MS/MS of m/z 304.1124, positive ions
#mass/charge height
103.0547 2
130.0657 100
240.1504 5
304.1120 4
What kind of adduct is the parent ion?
[M+H-H2O]+
Monoisotopic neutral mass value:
321.1147
Formula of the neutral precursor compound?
C15H19N3O3S
Which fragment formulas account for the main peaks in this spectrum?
130.0657 C9H8N+
Structure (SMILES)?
CC(C)n1cnc(S(=O)(=O)Nc2ccccc2C=CCO)c1
Chemical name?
N-[2-(3-hydroxyprop-1-en-1-yl)phenyl]-1-(propan-2-yl)-1H-imidazole-4-sulfonamide
MS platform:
Bruker timsTOF Pro 2
CE:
20/40/60 eV combined
CCS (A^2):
168.3
